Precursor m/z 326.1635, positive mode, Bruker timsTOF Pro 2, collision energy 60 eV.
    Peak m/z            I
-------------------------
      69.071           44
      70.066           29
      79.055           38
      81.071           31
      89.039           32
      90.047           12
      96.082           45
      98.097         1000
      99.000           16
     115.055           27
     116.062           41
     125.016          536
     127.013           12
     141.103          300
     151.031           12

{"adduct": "[M+H]+", "neutral_mass": "325.1557", "precursor_ion": "C16H25ClN3O2+", "fragments": "141.103 C7H13N2O+; 125.016 C7H6Cl+; 116.062 C9H8+; 98.097 C6H12N+; 96.082 C6H10N+; 89.039 C7H5+; 79.055 C6H7+; 69.071 C5H9+", "diagnostic_ions": "125.016 = chlorobenzyl", "formula": "C16H24ClN3O2", "rdbe": "6", "groups": "alcohol, secondary amine, urea, benzene ring, piperidine, aryl chloride", "smiles": "O=C(NCC(O)Cc1cccc(Cl)c1)NCC1CCNCC1"}
